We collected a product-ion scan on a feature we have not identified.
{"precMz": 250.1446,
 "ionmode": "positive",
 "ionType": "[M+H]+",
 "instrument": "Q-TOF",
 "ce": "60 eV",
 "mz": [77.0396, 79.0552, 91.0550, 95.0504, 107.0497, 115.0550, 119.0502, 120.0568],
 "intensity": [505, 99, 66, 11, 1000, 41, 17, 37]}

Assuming [M+H]+, what neutral mass results? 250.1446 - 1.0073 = 249.1373 Da.
Formula: C14H19NO3, +3.3 ppm, RDBE 6 (one of 8 candidates at 10 ppm).
Main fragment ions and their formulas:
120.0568 C8H8O+, loss of C6H12NO2
115.0550 C9H7+, loss of C5H13NO3
107.0497 C7H7O+, loss of C7H13NO2; hydroxybenzyl
91.0550 C7H7+, loss of C7H13NO3; benzyl/tropylium
79.0552 C6H7+, loss of C8H13NO3
77.0396 C6H5+, loss of C8H15NO3; phenyl
Substructure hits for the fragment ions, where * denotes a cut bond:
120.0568 *C(*)Cc1ccc(O)cc1
115.0550 *c1ccc(CC(*)C)cc1
107.0497 *Cc1ccc(O)cc1
91.0550 *Cc1ccc(*)cc1
Answer: C14H19NO3, CC(Cc1ccc(O)cc1)NC(=O)C1CCOC1
